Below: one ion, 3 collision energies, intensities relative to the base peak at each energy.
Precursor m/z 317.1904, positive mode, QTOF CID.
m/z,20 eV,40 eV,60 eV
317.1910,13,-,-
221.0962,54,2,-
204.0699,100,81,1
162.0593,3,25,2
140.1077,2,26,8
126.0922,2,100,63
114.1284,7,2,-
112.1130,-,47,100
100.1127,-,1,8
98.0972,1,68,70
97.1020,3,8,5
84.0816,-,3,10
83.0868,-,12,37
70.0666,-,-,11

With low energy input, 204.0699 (C8H14NO3S+) is the prominent product ion; with high energy input, 112.1130 (C7H14N+) is.
Adduct	[M+H]+
Fragments	221.0962 C8H17N2O3S+, 204.0699 C8H14NO3S+, 162.0593 C6H12NO2S+, 140.1077 C8H14NO+, 126.0922 C7H12NO+, 112.1130 C7H14N+, 98.0972 C6H12N+, 84.0816 C5H10N+
Formula	C15H28N2O3S
Smiles	C(=O)(CS(=O)(=O)NC1CCC(C)CC1)N1CCC(C)CC1
